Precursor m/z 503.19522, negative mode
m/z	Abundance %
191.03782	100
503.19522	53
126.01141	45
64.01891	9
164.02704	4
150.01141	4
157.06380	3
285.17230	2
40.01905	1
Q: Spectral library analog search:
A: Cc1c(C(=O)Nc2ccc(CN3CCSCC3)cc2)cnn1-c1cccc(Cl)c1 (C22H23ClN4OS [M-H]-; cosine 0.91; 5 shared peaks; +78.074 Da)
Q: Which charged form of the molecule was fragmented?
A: [M-H]-
Q: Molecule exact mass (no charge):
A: 504.2041
Q: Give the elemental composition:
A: C27H29ClN6O2
Q: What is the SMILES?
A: Cc1c(C(=O)Nc2ccc(N3CCC(N4CCOCC4)CC3)c(C#N)c2)cnn1-c1ccc(Cl)cc1
Q: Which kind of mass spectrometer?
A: Orbitrap ID-X, MSn scans merged into one pseudo-MS2
Q: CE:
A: merged NCE 20/40/45/60
